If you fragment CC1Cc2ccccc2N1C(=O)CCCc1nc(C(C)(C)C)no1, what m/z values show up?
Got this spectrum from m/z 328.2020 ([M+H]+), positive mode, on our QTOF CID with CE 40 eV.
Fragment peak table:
Ion m/z	I(rel)	Annotation
230.1178	7
202.1233	73	C13H16NO+
195.1127	3	C10H15N2O2+
188.1078	7	C12H14NO+
184.1133	16	C13H14N+
160.0766	12	C10H10NO+
153.1025	4	C8H13N2O+
142.0654	7	C10H8N+
139.0503	11	C6H7N2O2+
134.0967	100	C9H12N+
132.0812	10	C9H10N+
118.0654	4	C8H8N+
111.0555	8	C5H7N2O+
106.0656	22	C7H8N+
97.0288	2
CCS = 180.1
